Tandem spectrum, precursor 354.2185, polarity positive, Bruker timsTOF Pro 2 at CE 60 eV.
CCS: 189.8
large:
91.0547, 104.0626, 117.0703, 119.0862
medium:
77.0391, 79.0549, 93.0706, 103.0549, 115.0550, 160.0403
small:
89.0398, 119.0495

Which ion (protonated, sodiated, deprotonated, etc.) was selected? [M+H]+
Give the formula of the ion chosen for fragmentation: C21H28N3O2+
For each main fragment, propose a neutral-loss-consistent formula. 119.0862 C9H11+, 117.0703 C9H9+, 104.0626 C8H8+, 103.0549 C8H7+, 91.0547 C7H7+
Any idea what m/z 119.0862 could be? C9H11+
Determine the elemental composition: C21H27N3O2
Predicted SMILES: CCCNC(=O)c1cccc(CNC(=O)NCc2ccc(CC)cc2)c1
Can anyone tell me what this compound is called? 3-[({[(4-ethylphenyl)methyl]carbamoyl}amino)methyl]-N-propylbenzamide
